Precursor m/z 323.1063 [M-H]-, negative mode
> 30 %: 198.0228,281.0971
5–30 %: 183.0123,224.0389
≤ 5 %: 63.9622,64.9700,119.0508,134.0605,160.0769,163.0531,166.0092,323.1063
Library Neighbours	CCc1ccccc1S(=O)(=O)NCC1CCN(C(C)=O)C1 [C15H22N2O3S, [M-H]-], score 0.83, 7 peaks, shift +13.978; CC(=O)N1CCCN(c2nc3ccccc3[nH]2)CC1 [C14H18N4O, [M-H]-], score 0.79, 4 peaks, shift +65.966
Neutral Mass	324.1144
Candidate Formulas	C10H21ClN6O2S (+0.2 ppm), C16H21FN2S2 (+1.7 ppm), C15H20N2O4S (-2.5 ppm), C12H22Cl2N4O2 (+4.9 ppm), C12H21ClF4O3 (+6.3 ppm); 58 CHNOPSFCl formulas within 10 ppm
Formula	C15H20N2O4S
Smiles	CC(=O)N1CCC(NS(=O)(=O)c2ccc3c(c2)CCO3)CC1
Instrument	Bruker timsTOF Pro 2
Collision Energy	40 eV
Ccs	180.0
